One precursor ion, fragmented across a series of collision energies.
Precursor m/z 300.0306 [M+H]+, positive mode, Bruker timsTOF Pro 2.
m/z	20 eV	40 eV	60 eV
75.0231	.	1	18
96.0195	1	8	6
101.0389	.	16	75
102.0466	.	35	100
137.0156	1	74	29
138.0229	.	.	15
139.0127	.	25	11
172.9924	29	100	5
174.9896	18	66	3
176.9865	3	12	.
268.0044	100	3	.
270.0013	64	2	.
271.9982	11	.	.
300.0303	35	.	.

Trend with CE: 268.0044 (C11H8Cl2N3O+) dominant early, 102.0466 (C8H6+) dominant late.
MS2 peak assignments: 268.0044 C11H8Cl2N3O+, 172.9924 C8H7Cl2+, 138.0229 C8H7Cl+, 137.0156 C8H6Cl+, 102.0466 C8H6+, 101.0389 C8H5+, 75.0231 C6H3+
What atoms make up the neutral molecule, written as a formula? C12H11Cl2N3O2
Annotated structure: COC(=O)c1ncn(CCc2cccc(Cl)c2Cl)n1
